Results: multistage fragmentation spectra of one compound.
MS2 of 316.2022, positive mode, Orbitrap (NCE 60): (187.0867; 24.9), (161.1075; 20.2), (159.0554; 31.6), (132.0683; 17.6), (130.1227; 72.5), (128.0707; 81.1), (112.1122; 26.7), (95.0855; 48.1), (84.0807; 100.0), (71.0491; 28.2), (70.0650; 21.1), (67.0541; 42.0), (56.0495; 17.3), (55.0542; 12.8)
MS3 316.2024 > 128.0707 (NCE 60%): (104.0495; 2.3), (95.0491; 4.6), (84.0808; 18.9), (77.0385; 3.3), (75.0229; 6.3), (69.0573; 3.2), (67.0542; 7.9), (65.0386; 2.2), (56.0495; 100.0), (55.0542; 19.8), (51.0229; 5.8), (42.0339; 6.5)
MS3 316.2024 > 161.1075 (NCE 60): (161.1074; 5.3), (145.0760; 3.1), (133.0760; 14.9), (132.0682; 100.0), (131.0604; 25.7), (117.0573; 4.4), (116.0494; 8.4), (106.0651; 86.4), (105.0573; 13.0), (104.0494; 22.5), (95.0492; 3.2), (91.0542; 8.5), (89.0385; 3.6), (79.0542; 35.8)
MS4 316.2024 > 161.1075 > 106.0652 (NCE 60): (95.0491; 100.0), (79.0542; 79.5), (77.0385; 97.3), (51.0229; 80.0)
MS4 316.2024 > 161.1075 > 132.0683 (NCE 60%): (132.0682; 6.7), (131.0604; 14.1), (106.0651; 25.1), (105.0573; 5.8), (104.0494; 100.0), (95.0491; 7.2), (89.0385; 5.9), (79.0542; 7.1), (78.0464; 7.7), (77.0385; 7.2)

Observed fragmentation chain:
C18H26N3O2+ -(C12H16N2)-> C6H10NO2+
C18H26N3O2+ -(C8H13NO2)-> C10H13N2+ -(C3H5N)-> C7H8N+
C18H26N3O2+ -(C8H13NO2)-> C10H13N2+ -(C2H5)-> C8H8N2+
{"adduct": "[M+H]+", "formula": "C18H25N3O2", "smiles": "CCn1cc(NC(=O)N2CCCCC2CCO)c2ccccc21"}
